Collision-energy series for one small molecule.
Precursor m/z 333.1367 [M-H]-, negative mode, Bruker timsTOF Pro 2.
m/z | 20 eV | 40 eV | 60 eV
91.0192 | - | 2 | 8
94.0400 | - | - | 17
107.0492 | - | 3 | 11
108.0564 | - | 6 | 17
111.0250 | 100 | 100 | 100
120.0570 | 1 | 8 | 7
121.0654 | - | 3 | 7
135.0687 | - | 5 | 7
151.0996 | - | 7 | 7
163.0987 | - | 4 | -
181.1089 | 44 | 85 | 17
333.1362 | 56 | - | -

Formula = C16H19FN4O3
Smiles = CN(CC1OCCC1c1ncn[nH]1)C(=O)COc1ccccc1F
Name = 2-(2-fluorophenoxy)-N-methyl-N-{[(2S,3S)-3-(1H-1,2,4-triazol-5-yl)oxolan-2-yl]methyl}acetamide
